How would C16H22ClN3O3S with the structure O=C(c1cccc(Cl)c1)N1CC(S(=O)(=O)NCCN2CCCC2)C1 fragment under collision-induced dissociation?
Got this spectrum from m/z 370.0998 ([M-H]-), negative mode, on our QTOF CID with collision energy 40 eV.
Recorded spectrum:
63.9623 <30> 64.9704 <58> 105.0352 <5> 111.0010 <69> 154.0092 <8> 159.0636 <5> 177.0717 <100> 180.0263 <6> 193.0278 <11> 194.0385 <20> 290.0643 <9> 306.1399 <26>
